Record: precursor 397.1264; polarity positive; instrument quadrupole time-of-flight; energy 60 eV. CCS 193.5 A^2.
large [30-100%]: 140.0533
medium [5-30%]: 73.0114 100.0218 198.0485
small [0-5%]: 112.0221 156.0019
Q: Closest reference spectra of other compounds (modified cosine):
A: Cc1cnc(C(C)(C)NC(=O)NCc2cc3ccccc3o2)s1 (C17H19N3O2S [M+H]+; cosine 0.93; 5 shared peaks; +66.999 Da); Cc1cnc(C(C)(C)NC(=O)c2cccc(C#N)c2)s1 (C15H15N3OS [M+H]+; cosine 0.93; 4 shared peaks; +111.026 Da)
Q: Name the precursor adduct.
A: [M+H]+
Q: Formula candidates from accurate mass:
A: C18H22ClFN4OS (+1.1 ppm), C17H29ClO4S2 (-1.2 ppm), C15H29Cl2F2O3P (-2.1 ppm), C14H26FN4O2PS2 (-7.0 ppm), C11H23ClF2N4O7 (-8.1 ppm); 175 CHNOPSFCl formulas within 10 ppm
Q: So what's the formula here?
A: C18H22ClFN4OS
Q: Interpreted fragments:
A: 198.0485 C10H10ClFN+, 140.0533 C7H10NS+, 100.0218 C4H6NS+
Q: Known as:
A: 1-[1-(4-chloro-3-fluorophenyl)pyrrolidin-3-yl]-3-[2-(5-methyl-1,3-thiazol-2-yl)propan-2-yl]urea
Q: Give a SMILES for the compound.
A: Cc1cnc(C(C)(C)NC(=O)NC2CCN(c3ccc(Cl)c(F)c3)C2)s1
